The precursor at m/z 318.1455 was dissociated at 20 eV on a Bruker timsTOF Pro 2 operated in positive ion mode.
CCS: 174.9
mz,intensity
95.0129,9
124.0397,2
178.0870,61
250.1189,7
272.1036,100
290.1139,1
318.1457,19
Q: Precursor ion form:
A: [M+H]+
Q: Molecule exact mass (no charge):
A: 317.1376
Q: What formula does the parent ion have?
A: C16H20N3O4+
Q: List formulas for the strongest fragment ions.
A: 272.1036 C14H14N3O3+, 250.1189 C12H16N3O3+, 178.0870 C10H12NO2+, 95.0129 C5H3O2+
Q: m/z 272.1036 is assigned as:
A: C14H14N3O3+
Q: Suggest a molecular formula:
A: C16H19N3O4
Q: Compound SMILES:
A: CCOC(=O)c1cnn(C2CCCN(C(=O)c3ccco3)C2)c1
